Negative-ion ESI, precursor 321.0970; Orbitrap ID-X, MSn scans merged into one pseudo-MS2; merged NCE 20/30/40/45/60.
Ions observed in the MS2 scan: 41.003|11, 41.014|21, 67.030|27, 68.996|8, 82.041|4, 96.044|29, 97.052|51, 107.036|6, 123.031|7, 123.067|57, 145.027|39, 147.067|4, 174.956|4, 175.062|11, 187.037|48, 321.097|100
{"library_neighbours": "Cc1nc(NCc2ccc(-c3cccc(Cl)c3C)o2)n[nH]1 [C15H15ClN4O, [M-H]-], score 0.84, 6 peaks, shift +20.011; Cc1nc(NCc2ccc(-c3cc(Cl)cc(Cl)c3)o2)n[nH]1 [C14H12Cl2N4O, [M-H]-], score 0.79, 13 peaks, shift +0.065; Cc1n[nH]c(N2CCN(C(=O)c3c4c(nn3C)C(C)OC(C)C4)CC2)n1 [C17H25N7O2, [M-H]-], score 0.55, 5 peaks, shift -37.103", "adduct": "[M-H]-", "candidate_formulas": "C15H13F3N4O (+0.4 ppm), C8H21F2N4O3PS (+0.8 ppm), C14H24Cl2N2S (+1.7 ppm), C13H18F3N2O2P (-4.7 ppm); 32 CHNOPSFCl formulas within 5 ppm", "formula": "C15H13F3N4O", "smiles": "Cc1nc(NCc2ccc(-c3cccc(C(F)(F)F)c3)o2)n[nH]1"}
